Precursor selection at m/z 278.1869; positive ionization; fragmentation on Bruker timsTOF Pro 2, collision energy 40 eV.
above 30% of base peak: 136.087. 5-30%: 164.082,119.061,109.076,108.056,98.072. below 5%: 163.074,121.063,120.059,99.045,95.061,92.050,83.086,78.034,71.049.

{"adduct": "[M+H]+", "neutral_mass": "277.1790", "precursor_ion": "C15H24N3O2+", "fragments": "164.082 C8H10N3O+, 136.087 C7H10N3+, 119.061 C7H7N2+, 109.076 C6H9N2+, 108.056 C5H6N3+, 98.072 C4H8N3+, 95.061 C5H7N2+", "formula": "C15H23N3O2", "smiles": "COC1CC1C(=O)Nc1cc(C)n(C2CCCCC2)n1"}
